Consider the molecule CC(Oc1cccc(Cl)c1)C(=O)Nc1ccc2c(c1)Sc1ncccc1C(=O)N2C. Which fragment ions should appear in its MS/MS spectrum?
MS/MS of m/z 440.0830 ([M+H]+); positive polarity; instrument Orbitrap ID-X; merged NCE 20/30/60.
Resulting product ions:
440.0820 (1.00) (C22H19ClN3O3S+), 258.0694 (0.73) (C13H12N3OS+), 155.0257 (0.61) (C8H8ClO+), 284.0853 (0.55) (C15H14N3OS+), 225.0897 (0.46), 280.1082 (0.28) (C16H14N3O2+), 91.0541 (0.20) (C7H7+), 257.0617 (0.20), 265.0846 (0.18), 252.1131 (0.17) (C15H14N3O+), 407.1024 (0.15) (C22H18ClN3O3+), 250.0974 (0.14) (C15H12N3O+), 127.0308 (0.10) (C7H8Cl+), 251.1054 (0.10), 120.0568 (0.09), 279.1003 (0.09), 312.0802 (0.09) (C16H14N3O2S+), 256.0537 (0.06) (C13H10N3OS+), 237.0899 (0.06), 224.0821 (0.06) (C13H10N3O+)
